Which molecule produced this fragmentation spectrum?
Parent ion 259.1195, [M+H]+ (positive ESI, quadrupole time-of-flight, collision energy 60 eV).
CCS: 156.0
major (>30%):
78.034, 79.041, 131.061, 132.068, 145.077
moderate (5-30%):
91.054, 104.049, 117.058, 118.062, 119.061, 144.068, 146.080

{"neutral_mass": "258.1117", "precursor_ion": "C13H15N4O2+", "fragments": "145.077 C9H9N2+; 132.068 C8H8N2+; 78.034 C5H4N+", "formula": "C13H14N4O2", "rdbe": "9", "smiles": "CN1CC(=O)N(CCc2cn3ccccc3n2)C1=O", "name": "3-(2-{imidazo[1,2-a]pyridin-2-yl}ethyl)-1-methylimidazolidine-2,4-dione"}
